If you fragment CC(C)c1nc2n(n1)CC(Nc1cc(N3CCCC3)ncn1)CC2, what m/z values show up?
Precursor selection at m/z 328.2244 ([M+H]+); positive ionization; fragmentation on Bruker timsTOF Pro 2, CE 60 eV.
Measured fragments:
121.0768 50 C7H9N2+
122.0723 21 C6H8N3+
148.0877 66 C8H10N3+
149.0947 36 C8H11N3+
161.0829 79 C8H9N4+
164.1190 52 C9H14N3+
165.1154 59 C8H13N4+
189.1144 94 C10H13N4+
203.1299 100 C11H15N4+
231.1611 21
312.1941 49 C16H22N7+
